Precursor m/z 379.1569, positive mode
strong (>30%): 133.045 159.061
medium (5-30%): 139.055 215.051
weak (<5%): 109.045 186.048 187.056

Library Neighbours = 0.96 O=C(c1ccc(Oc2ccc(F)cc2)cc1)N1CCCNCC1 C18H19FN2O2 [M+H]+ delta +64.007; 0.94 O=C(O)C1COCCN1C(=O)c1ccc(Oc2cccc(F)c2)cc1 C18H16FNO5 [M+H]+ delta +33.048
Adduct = [M+H]+
Formula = C21H19FN4O2
Smiles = O=C(c1ccc(Oc2ccc(F)cc2)cc1)N1CCN(c2ncccn2)CC1
Name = 2-{4-[4-(4-fluorophenoxy)benzoyl]piperazin-1-yl}pyrimidine
Instrument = Bruker timsTOF Pro 2
Collision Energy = 60 eV
Ccs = 195.4
